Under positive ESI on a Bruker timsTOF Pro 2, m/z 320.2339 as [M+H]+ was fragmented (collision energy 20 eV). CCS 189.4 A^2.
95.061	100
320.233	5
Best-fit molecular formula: C18H29N3O2
Putative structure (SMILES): C(=O)(COCc1ccnn1C)N1CCC(C2CCCCC2)CC1
Which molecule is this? 1-(4-cyclohexylpiperidin-1-yl)-2-[(1-methyl-1H-pyrazol-5-yl)methoxy]ethan-1-one
